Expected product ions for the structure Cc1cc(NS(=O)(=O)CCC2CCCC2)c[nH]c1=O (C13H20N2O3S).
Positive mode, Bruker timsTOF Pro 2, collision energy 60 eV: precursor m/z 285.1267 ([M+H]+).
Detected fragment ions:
78.0345 16 "C5H4N+"; 79.0420 6 "C5H5N+"; 80.0499 10 "C5H6N+"; 95.0612 2 "C5H7N2+"; 96.0450 100 "C5H6NO+"; 97.0528 86; 106.0529 3 "C6H6N2+"; 107.0609 12 "C6H7N2+"; 124.0637 21 "C6H8N2O+"
